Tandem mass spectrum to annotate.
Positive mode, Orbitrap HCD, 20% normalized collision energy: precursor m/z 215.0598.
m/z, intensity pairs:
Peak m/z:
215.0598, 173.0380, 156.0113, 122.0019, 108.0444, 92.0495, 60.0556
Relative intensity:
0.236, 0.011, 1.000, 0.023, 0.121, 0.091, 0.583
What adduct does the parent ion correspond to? [M+H]+. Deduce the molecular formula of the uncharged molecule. C7H10N4O2S. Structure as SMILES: NC(N)=NS(=O)(=O)c1ccc(N)cc1. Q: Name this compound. sulfaguanidine.
